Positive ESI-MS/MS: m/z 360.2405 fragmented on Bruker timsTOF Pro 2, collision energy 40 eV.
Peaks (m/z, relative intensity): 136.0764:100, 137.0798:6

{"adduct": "[M+H]+", "neutral_mass": "359.2321", "candidate_formulas": "C16H30FN5O3 (-0.1 ppm), C19H29N5O2 (+3.1 ppm), C14H27F2N9 (-7.0 ppm); 18 CHNOPSFCl formulas within 10 ppm", "formula": "C19H29N5O2", "precursor_ion": "C19H30N5O2+", "fragments": "136.0764 C8H10NO+", "smiles": "Cc1cc(C(=O)NC2CCCCC2Cc2nn(C)c(=O)n2C)c(C)n1C"}
